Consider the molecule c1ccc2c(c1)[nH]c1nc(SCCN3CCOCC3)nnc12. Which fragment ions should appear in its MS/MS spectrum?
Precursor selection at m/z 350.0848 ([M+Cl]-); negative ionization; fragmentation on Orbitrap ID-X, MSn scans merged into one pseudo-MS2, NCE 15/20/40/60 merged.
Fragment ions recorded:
Large, 30-100%	201.024 [C9H5N4S-] / 142.041 / 314.108 [C15H16N5OS-]
Medium, 5-30%	172.010 / 57.976 / 227.039 [C11H7N4S-] / 41.014 / 167.036 [C9H3N4-] / 115.030
Small, 0-5%	169.052 [C9H5N4-] / 66.010 / 141.046
